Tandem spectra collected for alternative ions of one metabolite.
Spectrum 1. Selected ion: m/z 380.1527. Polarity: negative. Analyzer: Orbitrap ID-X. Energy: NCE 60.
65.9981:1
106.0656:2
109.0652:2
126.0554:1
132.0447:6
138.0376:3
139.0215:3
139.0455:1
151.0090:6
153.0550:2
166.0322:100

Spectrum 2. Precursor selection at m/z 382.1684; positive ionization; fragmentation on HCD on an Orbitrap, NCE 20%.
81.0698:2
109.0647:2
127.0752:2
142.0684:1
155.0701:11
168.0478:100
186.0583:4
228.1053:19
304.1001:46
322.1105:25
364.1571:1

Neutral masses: 381.1600 from 380.1527 as [M-H]-, 381.1611 from 382.1684 as [M+H]+.
What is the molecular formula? C19H27NO5S. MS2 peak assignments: from the [M+H]+ precursor, 322.1105 C16H20NO4S+; 304.1001 C16H18NO3S+; 228.1053 C11H18NO2S+; 168.0478 C8H10NOS+; 155.0701 C8H11O3+. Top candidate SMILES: CCc1c(C)sc(NC(=O)C2CCCCC2C(=O)O)c1C(=O)OC(C)C.
